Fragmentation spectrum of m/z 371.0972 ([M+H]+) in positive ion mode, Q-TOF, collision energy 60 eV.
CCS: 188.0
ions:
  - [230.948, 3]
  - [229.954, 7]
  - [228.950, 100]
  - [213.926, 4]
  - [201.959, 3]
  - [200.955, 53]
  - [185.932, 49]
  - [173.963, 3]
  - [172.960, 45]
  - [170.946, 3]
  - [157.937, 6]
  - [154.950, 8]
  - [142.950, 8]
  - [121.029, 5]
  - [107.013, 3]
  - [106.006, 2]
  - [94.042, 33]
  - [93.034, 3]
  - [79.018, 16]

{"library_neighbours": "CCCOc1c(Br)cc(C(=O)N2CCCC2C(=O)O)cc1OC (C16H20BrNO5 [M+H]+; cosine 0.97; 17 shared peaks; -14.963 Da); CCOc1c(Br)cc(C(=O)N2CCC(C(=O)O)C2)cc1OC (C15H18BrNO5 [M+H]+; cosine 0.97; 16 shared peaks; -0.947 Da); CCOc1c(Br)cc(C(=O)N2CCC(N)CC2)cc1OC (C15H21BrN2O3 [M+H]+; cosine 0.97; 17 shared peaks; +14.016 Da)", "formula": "C16H23BrN2O3", "fragments": "228.950 C8H6BrO3+, 200.955 C7H6BrO2+, 172.960 C6H6BrO+, 94.042 C6H6O+, 79.018 C5H3O+", "smiles": "CCCOc1c(Br)cc(C(=O)N2CCCC(N)C2)cc1OC"}
